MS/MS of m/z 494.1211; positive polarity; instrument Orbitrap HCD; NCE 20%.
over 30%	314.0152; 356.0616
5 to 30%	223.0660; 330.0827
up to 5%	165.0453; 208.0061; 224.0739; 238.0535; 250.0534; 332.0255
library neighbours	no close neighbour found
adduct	[M+H]+
candidate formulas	C22H24FN3O5S2 (-0.6 ppm), C30H17F2NO4 (+2.6 ppm), C19H26Cl2FN5O3S (+4.2 ppm), C21H20F5NO7 (-4.4 ppm), C13H22ClF6N5O6 (-5.0 ppm); 206 CHNOPSFCl formulas within 5 ppm
formula	C22H24FN3O5S2
fragments	356.0616 C15H18NO5S2+; 330.0827 C14H20NO4S2+; 314.0152 C12H12NO5S2+
smiles	CCCS(=O)(=O)c1c(S(=O)(=O)CCC)c2ccccn2c1C(=O)NN=Cc1cccc(F)c1
